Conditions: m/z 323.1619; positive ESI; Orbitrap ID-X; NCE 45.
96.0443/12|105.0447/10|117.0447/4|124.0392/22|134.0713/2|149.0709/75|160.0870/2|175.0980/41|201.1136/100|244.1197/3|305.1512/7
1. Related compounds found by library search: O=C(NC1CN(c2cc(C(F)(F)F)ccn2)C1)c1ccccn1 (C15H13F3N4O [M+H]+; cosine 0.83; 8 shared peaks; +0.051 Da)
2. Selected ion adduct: [M+H]+
3. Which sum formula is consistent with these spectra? C17H18N6O
4. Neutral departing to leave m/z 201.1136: C6H6N2O
5. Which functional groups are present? amide; pyridine; pyrimidine
6. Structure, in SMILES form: Cc1nc(NCCNC(=O)c2ccccn2)cc(-n2cccc2)n1
